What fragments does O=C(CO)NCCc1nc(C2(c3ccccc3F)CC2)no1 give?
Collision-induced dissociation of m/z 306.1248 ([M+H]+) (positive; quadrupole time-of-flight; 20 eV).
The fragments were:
	88.040 [25] C3H6NO2+
	112.040 [32]
	130.051 [148]
	135.061 [225] C9H8F+
	148.056 [27]
	177.083 [217] C10H10FN2+
	231.094 [999] C13H12FN2O+
	306.125 [122] C15H17FN3O3+
